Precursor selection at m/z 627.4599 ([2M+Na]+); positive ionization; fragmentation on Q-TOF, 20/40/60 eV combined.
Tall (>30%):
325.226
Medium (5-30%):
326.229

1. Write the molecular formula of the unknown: C19H30N2O
